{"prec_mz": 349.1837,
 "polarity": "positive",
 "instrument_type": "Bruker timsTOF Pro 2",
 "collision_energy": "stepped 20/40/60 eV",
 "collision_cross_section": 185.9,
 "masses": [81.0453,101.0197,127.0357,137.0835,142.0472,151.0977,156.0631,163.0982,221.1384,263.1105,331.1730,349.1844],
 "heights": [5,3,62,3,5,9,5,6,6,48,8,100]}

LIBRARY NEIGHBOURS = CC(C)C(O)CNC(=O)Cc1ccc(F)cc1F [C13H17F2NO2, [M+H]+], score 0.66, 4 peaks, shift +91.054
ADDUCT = [M+H]+
FORMULA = C18H22F2N4O
FRAGMENTS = 263.1105 C13H13F2N4+; 151.0977 C7H11N4+; 127.0357 C7H5F2+
SMILES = CN(Cc1ccc(F)c(F)c1)c1cc(N2CCC(C)(O)CC2)ncn1
